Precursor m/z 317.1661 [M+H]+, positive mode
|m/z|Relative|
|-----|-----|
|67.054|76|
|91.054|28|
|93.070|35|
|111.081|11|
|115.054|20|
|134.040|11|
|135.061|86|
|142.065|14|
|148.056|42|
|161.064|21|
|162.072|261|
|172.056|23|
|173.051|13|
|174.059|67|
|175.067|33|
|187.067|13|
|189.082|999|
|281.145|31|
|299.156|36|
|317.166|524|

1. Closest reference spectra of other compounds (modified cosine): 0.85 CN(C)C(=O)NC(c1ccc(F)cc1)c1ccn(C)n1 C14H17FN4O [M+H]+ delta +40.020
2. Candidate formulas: C18H21FN2O2 (+0.4 ppm), C19H25O2P (-1.2 ppm), C12H27Cl2FN4 (-2.7 ppm), C21H20N2O (+4.0 ppm); 17 CHNOPSFCl formulas within 5 ppm
3. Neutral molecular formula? C18H21FN2O2
4. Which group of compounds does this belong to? Organoheterocyclic compounds > Isoindoles and derivatives > Isoindoles
5. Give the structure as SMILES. c1ncn2c1-c1cccc(F)c1C2CC(O)C1CCC(O)CC1
6. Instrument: Orbitrap ID-X
7. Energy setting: NCE 20/30/45/60 merged
